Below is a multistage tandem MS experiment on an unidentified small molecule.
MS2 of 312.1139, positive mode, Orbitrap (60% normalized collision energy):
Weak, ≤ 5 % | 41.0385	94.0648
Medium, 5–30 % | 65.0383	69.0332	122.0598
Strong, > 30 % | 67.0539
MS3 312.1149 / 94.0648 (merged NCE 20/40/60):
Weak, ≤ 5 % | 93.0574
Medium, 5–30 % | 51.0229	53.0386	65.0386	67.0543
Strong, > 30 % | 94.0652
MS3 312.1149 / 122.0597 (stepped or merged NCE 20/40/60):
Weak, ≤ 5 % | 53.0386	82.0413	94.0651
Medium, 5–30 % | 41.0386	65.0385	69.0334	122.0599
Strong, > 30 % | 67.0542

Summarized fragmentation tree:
C17H15FN3O2+, minus C11H7FN2O2 gives C6H8N+
C17H15FN3O2+, minus C10H7FN2O gives C7H8NO+
adduct	[M+H]+
formula	C17H14FN3O2
name	2-[(5-cyclopropyl-1,3-oxazol-2-yl)methyl]-6-(2-fluorophenyl)-2,3-dihydropyridazin-3-one
smiles	O=c1ccc(-c2ccccc2F)nn1Cc1ncc(C2CC2)o1
